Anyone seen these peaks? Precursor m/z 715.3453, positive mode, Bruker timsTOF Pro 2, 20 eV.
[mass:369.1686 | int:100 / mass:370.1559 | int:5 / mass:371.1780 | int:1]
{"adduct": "[2M+Na]+", "neutral_mass": "346.1794", "formula": "C21H22N4O", "fragments": "369.1686 C21H22N4NaO+", "rdbe": "13"}
